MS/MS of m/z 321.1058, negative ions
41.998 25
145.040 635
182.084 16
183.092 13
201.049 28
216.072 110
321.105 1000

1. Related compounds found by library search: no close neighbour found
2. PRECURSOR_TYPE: [M-H]-
3. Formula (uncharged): C19H18N2OS
4. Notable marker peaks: 41.998 = cyanate
5. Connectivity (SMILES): Cc1cc(C)c(-c2csc(NC(=O)c3ccccc3)n2)c(C)c1
6. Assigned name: INH6
7. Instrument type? Orbitrap ID-X
8. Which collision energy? stepped or merged NCE 20/45/60
